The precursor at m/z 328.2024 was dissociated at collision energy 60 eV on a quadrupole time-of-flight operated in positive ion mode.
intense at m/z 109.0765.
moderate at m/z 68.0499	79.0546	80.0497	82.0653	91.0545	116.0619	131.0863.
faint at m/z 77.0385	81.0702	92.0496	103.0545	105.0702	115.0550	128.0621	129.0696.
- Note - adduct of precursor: [M+H]+
- Molecular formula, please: C19H25N3O2
- Library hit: 2-(3,5-dimethyl-1H-pyrazol-1-yl)-1-[2-(2-phenylethyl)morpholin-4-yl]ethan-1-one
- Deduced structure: Cc1cc(C)n(CC(=O)N2CCOC(CCc3ccccc3)C2)n1
